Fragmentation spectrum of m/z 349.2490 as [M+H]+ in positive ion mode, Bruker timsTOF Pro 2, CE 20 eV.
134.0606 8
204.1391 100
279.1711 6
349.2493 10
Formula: C20H32N2O3
Fragments: 279.1711 C15H23N2O3+, 204.1391 C13H18NO+, 134.0606 C8H8NO+
Groups: amide, alcohol, aniline nitrogen, benzene ring
Smiles: c1(C(=O)NCC(O)C2CCOCC2)cccc(NC(C)C(C)C)c1C
